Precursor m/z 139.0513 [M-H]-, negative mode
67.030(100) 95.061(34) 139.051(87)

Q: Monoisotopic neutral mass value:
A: 140.0586
Q: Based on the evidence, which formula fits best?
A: C6H8N2O2
Q: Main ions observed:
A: 95.061 C5H7N2-, 67.030 C3H3N2-
Q: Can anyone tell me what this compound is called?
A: 2-(4-methyl-1H-pyrazol-1-yl)acetic acid
Q: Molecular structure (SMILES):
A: Cc1cnn(CC(=O)O)c1
Q: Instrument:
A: Orbitrap ID-X
Q: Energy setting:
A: merged NCE 15/20/60
